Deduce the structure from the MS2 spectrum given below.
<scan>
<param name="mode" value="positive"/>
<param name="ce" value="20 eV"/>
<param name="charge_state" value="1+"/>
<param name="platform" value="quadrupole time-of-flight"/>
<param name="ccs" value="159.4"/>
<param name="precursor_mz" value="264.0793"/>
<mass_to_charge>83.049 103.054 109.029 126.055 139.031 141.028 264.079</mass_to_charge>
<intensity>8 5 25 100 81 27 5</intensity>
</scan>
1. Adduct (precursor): [M+H]+
2. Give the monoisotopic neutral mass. 263.0713
3. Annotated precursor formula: C14H15ClNO2+
4. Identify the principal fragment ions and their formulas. 139.031 C8H8Cl+, 126.055 C6H8NO2+, 109.029 C6H5O2+, 103.054 C8H7+, 83.049 C5H7O+
5. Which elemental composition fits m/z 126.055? C6H8NO2+
6. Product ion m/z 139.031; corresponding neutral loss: C6H7NO2
7. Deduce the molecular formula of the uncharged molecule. C14H14ClNO2
8. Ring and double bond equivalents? 8
9. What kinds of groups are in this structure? amide, benzene ring, furan, aryl chloride
10. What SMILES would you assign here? Cc1occc1C(=O)NC(C)c1cccc(Cl)c1
